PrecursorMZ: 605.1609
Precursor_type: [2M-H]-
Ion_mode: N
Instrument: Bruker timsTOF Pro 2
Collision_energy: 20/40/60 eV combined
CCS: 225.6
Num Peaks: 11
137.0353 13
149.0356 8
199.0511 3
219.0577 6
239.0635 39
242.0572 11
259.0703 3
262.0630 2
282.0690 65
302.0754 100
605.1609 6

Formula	C12H12F3N3O3
Smiles	NC(=O)C1CN(C(=O)c2cncc(O)c2)CC1C(F)(F)F
